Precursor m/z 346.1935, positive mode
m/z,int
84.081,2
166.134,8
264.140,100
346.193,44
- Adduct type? [M+H]+
- Assigned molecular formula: C19H24FN3O2
- Putative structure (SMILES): COc1ccc(CCC(=O)N2CCCC2Cn2cc(C)cn2)cc1F
- MS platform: Bruker timsTOF Pro 2
- Energy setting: 20 eV
- Collision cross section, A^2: 176.8
